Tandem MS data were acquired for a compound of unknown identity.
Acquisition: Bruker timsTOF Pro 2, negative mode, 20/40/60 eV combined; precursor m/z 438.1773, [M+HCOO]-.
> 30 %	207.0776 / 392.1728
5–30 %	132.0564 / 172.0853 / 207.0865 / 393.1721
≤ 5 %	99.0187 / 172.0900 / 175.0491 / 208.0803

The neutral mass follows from [M+HCOO]- as 438.1773 - 44.9982 = 393.1791 Da.
Exam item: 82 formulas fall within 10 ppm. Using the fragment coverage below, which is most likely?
C15H24N9O2P +0.1 ppm, 100%
C16H24ClN9O -0.3 ppm, 100%
C16H23F4N5O2 +0.8 ppm, 100%
C13H27N7O5S -0.9 ppm, 100%
C21H23N5O3 -2.5 ppm, 100%
Tie-break: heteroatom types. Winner C21H23N5O3 (-2.5 ppm, RDBE 13); runner-up C15H24N9O2P needs more element kinds.
Going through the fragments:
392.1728 C21H22N5O3-, loss of formic acid from the adduct (CH2O2)
207.0776 C10H11N2O3-, loss of C12H13N3O2
172.0900 C10H10N3-, loss of C12H14N2O5
132.0564 C7H6N3-, loss of C15H18N2O5
Parts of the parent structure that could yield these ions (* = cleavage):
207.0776 *N(*)C(=O)CNC(=O)c1ccccc1OC
132.0564 *C(*)c1nnc2ccccn12
Spectrum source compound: c1(C(=O)NCC(=O)N2CCCC(c3nnc4ccccn34)C2)ccccc1OC, C21H23N5O3.
